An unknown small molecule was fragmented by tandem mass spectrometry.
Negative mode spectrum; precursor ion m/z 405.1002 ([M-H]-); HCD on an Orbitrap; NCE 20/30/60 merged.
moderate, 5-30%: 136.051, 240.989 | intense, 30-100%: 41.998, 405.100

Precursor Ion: C19H16F3N4OS-
Formula: C19H17F3N4OS
Smiles: NC(=O)c1cnccc1N1CCC(c2nc3cc(C(F)(F)F)ccc3s2)CC1
